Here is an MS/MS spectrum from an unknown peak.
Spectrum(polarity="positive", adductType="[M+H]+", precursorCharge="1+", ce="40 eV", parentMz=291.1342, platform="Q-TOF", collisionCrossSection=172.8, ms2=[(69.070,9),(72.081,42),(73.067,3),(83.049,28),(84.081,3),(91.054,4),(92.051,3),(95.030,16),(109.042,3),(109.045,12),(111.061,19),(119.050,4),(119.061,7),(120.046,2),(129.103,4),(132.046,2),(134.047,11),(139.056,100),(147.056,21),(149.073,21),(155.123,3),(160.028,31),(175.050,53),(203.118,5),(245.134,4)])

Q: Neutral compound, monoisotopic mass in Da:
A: 290.1267
Q: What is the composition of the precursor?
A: C15H19N2O4+
Q: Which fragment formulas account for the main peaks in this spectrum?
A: 175.050 C9H7N2O2+, 160.028 C8H4N2O2+, 149.073 C8H9N2O+, 147.056 C8H7N2O+, 134.047 C7H6N2O+, 83.049 C5H7O+, 72.081 C4H10N+, 69.070 C5H9+
Q: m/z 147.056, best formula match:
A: C8H7N2O+
Q: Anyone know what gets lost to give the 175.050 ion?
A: C6H12O2
Q: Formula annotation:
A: C15H18N2O4
Q: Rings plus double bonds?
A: 8
Q: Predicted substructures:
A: carboxylic acid, amide, methoxy, nitrile, benzene ring
Q: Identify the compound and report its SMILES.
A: COc1ccc(C#N)cc1NC(=O)CC(C)(C)CC(=O)O
